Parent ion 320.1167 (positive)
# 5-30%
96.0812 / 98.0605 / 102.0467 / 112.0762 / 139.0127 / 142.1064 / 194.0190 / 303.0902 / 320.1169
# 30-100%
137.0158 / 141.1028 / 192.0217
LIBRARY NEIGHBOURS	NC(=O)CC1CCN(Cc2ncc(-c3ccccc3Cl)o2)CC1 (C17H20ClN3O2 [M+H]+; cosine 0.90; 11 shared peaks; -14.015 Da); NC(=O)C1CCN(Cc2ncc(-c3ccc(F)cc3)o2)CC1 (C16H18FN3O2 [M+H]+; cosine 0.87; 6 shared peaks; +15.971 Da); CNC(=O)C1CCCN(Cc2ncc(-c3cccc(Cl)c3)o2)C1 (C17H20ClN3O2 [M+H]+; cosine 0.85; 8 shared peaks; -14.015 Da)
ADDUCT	[M+H]+
NEUTRAL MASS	319.1088
CANDIDATE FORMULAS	C16H18ClN3O2 (+2.1 ppm), C10H22FNO7S (-2.1 ppm), C8H23Cl2N7S (-5.8 ppm); 55 CHNOPSFCl formulas within 10 ppm
FORMULA	C16H18ClN3O2
NEUTRAL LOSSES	H3N (ammonia) to 303.0902
NAME	1-{[5-(4-chlorophenyl)-1,3-oxazol-2-yl]methyl}piperidine-4-carboxamide
SMILES	C1(C(N)=O)CCN(Cc2ncc(-c3ccc(Cl)cc3)o2)CC1
INSTRUMENT	Bruker timsTOF Pro 2
COLLISION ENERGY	20/40/60 eV combined
CCS	180.2
